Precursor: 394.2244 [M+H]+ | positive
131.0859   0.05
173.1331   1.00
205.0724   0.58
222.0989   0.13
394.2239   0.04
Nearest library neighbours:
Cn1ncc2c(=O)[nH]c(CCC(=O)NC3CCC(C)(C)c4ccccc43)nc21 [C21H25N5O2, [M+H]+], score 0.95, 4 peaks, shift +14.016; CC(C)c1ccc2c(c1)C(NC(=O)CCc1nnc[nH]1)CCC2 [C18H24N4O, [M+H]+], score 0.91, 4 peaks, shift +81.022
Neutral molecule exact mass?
393.2165
Possible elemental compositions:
C22H27N5O2 (+1.6 ppm), C19H31ClF3N3 (+3.2 ppm), C14H31F4N5OS (-3.6 ppm), C17H28ClN9 (+3.8 ppm), C17H33FN3O4P (-5.5 ppm); 45 CHNOPSFCl formulas within 10 ppm
Give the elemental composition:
C22H27N5O2
Which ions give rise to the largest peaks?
222.0989 C9H12N5O2+, 205.0724 C9H9N4O2+, 173.1331 C13H17+
Structure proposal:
CC(C)c1ccc2c(c1)C(NC(=O)CCc1nc3c(cnn3C)c(=O)[nH]1)CCC2
Instrument:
Bruker timsTOF Pro 2
CE:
20 eV
Collision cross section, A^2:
205.5
